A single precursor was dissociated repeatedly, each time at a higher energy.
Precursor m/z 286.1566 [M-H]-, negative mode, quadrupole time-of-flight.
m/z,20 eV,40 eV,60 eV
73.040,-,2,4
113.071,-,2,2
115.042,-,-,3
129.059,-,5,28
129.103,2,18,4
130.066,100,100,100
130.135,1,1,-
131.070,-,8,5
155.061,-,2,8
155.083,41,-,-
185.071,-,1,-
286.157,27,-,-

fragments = 155.083 C7H11N2O2-, 130.066 C9H8N-, 129.103 C6H13N2O-, 129.059 C9H7N-
formula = C16H21N3O2
smiles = Cc1[nH]c2ccccc2c1C(=O)NCC(=O)NC(C)(C)C
name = N-tert-butyl-2-[(2-methyl-1H-indol-3-yl)formamido]acetamide
